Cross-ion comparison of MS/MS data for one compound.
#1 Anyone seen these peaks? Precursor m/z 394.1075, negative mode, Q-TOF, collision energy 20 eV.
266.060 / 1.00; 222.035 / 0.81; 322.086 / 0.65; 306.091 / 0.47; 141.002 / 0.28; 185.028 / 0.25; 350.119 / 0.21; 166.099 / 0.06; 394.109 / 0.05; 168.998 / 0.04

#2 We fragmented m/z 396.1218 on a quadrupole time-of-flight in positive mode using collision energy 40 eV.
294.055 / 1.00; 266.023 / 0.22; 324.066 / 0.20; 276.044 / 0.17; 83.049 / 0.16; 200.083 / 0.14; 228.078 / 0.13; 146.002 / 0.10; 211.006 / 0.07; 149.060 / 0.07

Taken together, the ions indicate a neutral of 395.1148 from 394.1075 as [M-H]-; 395.1145 from 396.1218 as [M+H]+.
What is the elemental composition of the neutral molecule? C17H21N3O6S
For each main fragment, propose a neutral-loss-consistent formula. from the [M-H]- precursor, 322.086 C14H16N3O4S-, 306.091 C14H16N3O3S-, 266.060 C11H12N3O3S-, 185.028 C8H9O3S-, 141.002 C6H5O2S-
Give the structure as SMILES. CCOc1ccc(S(=O)(=O)Nc2ccn(C3CCOCC3)n2)cc1C(=O)O
